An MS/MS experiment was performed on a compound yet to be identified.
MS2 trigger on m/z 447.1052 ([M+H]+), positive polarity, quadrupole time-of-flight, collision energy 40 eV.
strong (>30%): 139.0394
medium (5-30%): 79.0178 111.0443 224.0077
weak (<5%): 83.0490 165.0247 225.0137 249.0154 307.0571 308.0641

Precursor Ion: C21H23N2O5S2+
Fragments: 139.0394 C7H7O3+, 111.0443 C6H7O2+, 79.0178 C5H3O+
Formula: C21H22N2O5S2
Smiles: COC(=O)c1ccc(CSc2nc3sc4c(c3c(=O)n2CC2CCCO2)CCC4)o1
